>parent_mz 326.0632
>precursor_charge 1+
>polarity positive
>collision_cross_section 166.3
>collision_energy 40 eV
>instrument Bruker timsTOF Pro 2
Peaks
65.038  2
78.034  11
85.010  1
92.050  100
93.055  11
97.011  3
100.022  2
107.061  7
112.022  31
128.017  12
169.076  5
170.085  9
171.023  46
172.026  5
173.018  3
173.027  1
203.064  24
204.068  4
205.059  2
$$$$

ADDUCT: [M+H]+
NEUTRAL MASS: 325.0555
PRECURSOR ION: C13H16N3O3S2+
FRAGMENTS: 171.023 C6H7N2O2S+, 112.022 C5H6NS+, 107.061 C6H7N2+, 92.050 C6H6N+, 78.034 C5H4N+
FORMULA: C13H15N3O3S2
RDBE: 8
GROUPS: amide; sulfonamide; pyridine; thiophene
SMILES: s1c(CNC(C)=O)ccc1S(=O)(=O)NCc1ccccn1
